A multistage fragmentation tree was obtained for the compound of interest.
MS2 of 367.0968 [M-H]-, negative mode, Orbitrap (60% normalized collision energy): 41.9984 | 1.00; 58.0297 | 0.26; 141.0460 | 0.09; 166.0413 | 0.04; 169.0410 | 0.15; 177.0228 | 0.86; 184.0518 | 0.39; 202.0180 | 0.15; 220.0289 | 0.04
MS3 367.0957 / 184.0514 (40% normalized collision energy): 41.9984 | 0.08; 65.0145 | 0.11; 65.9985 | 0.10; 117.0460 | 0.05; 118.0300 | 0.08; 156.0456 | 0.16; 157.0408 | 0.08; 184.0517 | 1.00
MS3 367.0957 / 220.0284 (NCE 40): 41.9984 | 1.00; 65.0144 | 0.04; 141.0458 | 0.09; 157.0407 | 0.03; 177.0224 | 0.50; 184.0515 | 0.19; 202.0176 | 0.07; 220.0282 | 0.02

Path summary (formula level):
C19H16ClN4O2-, minus C9H10ClNO gives C10H6N3O-
C19H16ClN4O2-, minus C9H9NO gives C10H7ClN3O-
1. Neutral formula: C19H17ClN4O2
2. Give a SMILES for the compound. NC(=O)CC(NC(=O)c1cn[nH]c1-c1ccccc1Cl)c1ccccc1
